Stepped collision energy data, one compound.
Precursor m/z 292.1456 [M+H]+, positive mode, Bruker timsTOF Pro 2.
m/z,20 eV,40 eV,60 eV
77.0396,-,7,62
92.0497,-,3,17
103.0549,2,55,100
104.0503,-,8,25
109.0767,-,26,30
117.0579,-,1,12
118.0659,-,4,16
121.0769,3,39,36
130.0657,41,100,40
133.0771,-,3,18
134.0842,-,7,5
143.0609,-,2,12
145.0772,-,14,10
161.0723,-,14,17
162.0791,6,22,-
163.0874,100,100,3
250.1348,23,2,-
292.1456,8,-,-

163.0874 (C9H11N2O+) rules the low-energy spectrum, and 103.0549 (C8H7+) rules the high-energy one.
{"formula": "C18H17N3O", "smiles": "CC(Nc1ccc2c(c1)NC(=O)CC2)c1cccc(C#N)c1", "name": "3-{1-[(2-oxo-1,2,3,4-tetrahydroquinolin-7-yl)amino]ethyl}benzonitrile"}
